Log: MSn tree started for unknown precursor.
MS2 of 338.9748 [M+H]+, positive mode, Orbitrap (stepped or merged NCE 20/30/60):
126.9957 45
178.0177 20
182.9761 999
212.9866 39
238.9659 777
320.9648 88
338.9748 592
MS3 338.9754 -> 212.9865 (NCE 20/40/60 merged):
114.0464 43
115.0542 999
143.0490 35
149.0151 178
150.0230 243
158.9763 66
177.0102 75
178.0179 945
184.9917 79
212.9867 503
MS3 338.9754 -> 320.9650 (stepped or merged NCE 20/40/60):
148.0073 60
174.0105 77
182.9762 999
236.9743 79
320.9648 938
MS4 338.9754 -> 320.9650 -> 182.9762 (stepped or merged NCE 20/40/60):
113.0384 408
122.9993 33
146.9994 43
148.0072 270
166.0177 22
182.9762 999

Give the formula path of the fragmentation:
C14H9Cl2N2O2S+ -(C4H2N2OS)-> C10H7Cl2O+
C14H9Cl2N2O2S+ -(H2O)-> C14H7Cl2N2OS+ -(C5H2N2OS)-> C9H5Cl2+
Top-ranked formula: C14H8Cl2N2O2S
Putative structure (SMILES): O=C(Nc1nccs1)c1ccc(-c2ccc(Cl)cc2Cl)o1
